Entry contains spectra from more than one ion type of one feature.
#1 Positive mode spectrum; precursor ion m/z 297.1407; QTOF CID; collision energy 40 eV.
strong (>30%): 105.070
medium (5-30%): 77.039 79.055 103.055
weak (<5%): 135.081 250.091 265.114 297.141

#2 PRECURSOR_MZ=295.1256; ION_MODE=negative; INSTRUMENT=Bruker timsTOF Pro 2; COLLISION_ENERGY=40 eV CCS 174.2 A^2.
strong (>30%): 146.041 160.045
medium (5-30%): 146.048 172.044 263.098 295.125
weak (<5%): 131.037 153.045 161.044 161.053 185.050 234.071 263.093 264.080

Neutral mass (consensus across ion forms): 296.1334 from 297.1407 as [M+H]+; 296.1329 from 295.1256 as [M-H]-
FORMULA: C18H17FN2O
FRAGMENTS: from the [M-H]- precursor, 263.098 C17H12FN2-; 161.053 C9H6FN2-; 160.045 C9H5FN2-; 146.041 C9H5FN-
NAME: 8-fluoro-N-{[3-(methoxymethyl)phenyl]methyl}quinolin-4-amine
SMILES: COCc1cccc(CNc2ccnc3c(F)cccc23)c1
